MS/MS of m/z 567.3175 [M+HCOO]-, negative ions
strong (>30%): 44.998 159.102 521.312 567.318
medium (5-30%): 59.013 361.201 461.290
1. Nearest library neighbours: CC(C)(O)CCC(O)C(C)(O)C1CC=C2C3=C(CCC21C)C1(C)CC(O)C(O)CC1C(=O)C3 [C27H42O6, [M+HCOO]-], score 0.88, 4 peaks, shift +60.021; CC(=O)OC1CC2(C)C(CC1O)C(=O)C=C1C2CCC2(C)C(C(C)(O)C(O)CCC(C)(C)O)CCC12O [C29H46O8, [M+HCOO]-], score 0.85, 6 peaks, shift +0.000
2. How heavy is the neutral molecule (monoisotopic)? 522.3193
3. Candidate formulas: C29H46O8 (+0.1 ppm), C22H46N6O6S (-1.3 ppm), C27H52Cl2N2OS (+3.0 ppm), C27H51FO4S2 (-3.8 ppm); 69 CHNOPSFCl formulas within 5 ppm
4. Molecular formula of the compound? C29H46O8
5. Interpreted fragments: 521.312 C29H45O8-; 159.102 C8H15O3-; 44.998 CHO2-
6. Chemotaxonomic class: Lipids and lipid-like molecules > Steroids and steroid derivatives
7. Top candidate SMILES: CC(=O)OC1CC2C(=O)C=C3C(CCC4(C)C(C(C)(O)C(O)CCC(C)(C)O)CCC34O)C2(C)CC1O
8. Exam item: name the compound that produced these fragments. 3-O-Acetyl-20-hydroxyecdysone
9. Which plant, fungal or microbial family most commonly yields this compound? Asteraceae
10. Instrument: Orbitrap ID-X
11. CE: NCE 20%
